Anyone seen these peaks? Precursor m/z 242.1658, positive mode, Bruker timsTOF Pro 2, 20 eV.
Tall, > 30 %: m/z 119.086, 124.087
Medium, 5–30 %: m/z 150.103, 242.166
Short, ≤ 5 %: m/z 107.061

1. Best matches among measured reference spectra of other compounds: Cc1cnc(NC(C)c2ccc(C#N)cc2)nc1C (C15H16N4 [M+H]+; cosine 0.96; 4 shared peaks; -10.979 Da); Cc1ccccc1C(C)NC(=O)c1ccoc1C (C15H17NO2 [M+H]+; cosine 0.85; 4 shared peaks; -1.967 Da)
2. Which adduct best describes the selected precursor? [M+H]+
3. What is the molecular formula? C15H19N3
4. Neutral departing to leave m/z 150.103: C7H8
5. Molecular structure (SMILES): Cc1cc(C)nc(NC(C)c2ccccc2C)n1
